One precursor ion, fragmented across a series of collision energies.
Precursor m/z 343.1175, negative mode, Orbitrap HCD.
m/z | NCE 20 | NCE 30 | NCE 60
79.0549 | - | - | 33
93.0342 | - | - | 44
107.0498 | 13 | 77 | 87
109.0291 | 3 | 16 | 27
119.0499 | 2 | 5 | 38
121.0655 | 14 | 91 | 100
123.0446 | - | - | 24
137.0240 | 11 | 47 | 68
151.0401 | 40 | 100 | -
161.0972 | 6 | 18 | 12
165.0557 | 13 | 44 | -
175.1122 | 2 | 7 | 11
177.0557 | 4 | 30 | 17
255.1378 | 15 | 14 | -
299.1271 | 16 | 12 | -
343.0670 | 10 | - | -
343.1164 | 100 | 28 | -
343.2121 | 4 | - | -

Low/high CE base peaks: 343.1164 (C19H19O6-) / 121.0655 (C8H9O-).
{"adduct": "[M-H]-", "formula": "C19H20O6", "smiles": "CC1CC2(O)OC(=O)C3=C2C(CCC3)C12CC(c1ccoc1)OC2=O"}
